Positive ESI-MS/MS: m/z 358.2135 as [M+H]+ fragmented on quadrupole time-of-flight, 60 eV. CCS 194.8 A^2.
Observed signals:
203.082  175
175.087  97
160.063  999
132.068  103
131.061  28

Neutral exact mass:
357.2052
State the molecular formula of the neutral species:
C20H27N3O3
Contained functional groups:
amide, lactam, aniline nitrogen, benzene ring, piperidine
Assigned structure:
c12cc(C(=O)N3CCC(C4CCCO4)CC3)ccc1N(C)C(C)C(=O)N2
